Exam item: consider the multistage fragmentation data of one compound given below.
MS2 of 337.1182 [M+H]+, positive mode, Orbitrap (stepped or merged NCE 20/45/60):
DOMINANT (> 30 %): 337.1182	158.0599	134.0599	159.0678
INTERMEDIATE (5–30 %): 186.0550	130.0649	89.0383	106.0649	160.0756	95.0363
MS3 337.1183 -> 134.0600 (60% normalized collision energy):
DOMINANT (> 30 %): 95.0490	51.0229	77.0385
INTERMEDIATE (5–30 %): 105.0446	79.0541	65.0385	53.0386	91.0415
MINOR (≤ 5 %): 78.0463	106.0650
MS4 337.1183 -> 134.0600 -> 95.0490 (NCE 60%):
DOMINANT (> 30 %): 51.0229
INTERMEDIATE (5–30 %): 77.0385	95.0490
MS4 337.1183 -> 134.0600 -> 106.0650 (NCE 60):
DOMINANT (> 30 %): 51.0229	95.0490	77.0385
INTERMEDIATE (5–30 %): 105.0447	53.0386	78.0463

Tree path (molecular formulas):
C19H17N2O4+ -(C11H9NO3)-> C8H8NO+ -(C2HN)-> C6H7O+
C19H17N2O4+ -(C11H9NO3)-> C8H8NO+ -(CO)-> C7H8N+
- Molecular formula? C19H16N2O4
- Proposed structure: C1COc2ccc(NC(=O)c3cc(=O)n(C)c4ccccc34)cc2O1
- Compound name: CeMMEC13
